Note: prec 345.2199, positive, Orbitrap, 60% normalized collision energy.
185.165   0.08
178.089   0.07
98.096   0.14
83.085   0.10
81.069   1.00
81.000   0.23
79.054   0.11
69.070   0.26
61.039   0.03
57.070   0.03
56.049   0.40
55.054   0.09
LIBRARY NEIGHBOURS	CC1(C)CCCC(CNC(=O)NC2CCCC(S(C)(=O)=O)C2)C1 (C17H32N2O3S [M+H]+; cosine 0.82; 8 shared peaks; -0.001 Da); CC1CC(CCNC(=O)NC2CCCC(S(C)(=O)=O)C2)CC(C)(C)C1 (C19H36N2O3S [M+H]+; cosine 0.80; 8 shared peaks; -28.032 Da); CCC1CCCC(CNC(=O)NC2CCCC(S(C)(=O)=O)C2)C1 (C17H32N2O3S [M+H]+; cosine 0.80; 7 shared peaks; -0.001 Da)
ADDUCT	[M+H]+
CANDIDATE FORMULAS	C17H32N2O3S (-2.2 ppm), C19H33ClO3 (+2.3 ppm), C17H29F5O (-3.6 ppm); 13 CHNOPSFCl formulas within 5 ppm
FORMULA	C17H32N2O3S
DIAGNOSTIC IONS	57.070 = butyl cation
SMILES	CC1CCCCC1CCNC(=O)NC1CCCC(S(C)(=O)=O)C1
